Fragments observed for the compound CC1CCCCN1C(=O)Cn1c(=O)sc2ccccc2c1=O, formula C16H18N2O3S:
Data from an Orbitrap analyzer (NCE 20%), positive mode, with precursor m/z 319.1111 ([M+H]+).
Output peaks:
> 30 %: 100.1120 [C6H14N+] / 220.0063 [C10H6NO3S+]. 5–30 %: 164.0165 [C8H6NOS+] / 180.0114 [C8H6NO2S+] / 180.9842 / 319.1111 [C16H19N2O3S+]. ≤ 5 %: 162.9736 / 210.0220.
